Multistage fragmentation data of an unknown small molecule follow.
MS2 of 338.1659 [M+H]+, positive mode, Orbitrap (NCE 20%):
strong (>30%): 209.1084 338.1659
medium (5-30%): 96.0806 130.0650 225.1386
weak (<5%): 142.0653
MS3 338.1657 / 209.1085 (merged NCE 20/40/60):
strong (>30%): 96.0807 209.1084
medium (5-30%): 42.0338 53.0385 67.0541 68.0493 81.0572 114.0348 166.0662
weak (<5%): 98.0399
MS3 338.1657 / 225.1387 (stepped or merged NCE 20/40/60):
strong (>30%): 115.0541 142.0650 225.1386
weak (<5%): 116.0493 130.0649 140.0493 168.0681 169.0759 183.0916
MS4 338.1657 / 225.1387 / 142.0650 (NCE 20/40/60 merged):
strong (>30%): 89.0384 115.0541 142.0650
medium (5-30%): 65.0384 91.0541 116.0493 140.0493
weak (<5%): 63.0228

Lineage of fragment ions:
C20H21FN3O+, minus C9H7N gives C11H14FN2O+
C20H21FN3O+, minus C5H4FNO gives C15H17N2+, minus C5H9N gives C10H8N+
formula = C20H20FN3O
smiles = c1cc(OCC2CCN(Cc3ccnc4ccccc34)C2)ncc1F
